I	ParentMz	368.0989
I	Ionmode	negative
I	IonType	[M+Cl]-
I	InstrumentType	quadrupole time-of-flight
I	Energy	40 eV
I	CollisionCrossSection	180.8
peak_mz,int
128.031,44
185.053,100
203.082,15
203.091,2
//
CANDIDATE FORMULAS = C10H17F2N9S (-0.2 ppm), C11H25ClFN3O3S (+1.7 ppm), C17H17F2N3O2 (+1.8 ppm), C10H14F3N9O (+6.5 ppm), C13H13F2N9 (+9.9 ppm); 54 CHNOPSFCl formulas within 10 ppm
FORMULA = C17H17F2N3O2
FRAGMENTS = 203.082 C11H11N2O2-, 185.053 C8H7F2N2O-, 128.031 C6H4F2N-
SMILES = Cc1ccc(CNC(=O)NCC(=O)Nc2ccc(F)c(F)c2)cc1
